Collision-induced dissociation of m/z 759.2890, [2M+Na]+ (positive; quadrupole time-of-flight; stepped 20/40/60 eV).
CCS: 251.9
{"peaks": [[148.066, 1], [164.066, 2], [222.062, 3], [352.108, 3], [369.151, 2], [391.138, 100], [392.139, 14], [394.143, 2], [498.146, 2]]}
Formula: C19H20N4O4
Smiles: CN(C)C(=O)C1CCC(c2nc(-c3ccc4cc(OC)ccc4n3)no2)O1
